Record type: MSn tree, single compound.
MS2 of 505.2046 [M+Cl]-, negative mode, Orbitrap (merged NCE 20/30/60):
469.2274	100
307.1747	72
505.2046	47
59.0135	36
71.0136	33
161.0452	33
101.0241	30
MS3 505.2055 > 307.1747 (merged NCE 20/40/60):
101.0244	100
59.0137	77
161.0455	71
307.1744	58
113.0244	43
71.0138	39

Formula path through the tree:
C20H38ClO12- -(C6H11ClO5)-> C14H27O7-
1. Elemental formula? C20H38O12
2. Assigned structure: CC(C)CCC(O)CCOC1OC(CO)C(O)C(O)C1OC1OC(CO)C(O)C(O)C1O
